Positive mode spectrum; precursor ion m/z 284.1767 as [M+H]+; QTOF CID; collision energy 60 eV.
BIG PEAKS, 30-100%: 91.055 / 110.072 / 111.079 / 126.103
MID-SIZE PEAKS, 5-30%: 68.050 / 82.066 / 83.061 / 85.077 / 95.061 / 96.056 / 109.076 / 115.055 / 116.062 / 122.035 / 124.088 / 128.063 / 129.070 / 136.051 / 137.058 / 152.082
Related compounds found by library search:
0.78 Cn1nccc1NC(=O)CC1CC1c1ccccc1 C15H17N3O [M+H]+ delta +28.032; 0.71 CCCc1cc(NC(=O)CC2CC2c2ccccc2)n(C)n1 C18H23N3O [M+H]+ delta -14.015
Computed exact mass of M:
283.1685
So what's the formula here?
C17H21N3O
Interpreted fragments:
152.082 C7H10N3O+; 126.103 C6H12N3+; 115.055 C9H7+; 110.072 C5H8N3+; 91.055 C7H7+
Key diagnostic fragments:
91.055 = benzyl/tropylium
Top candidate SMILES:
Cc1nn(C)c(NC(=O)CC2CC2c2ccccc2)c1C
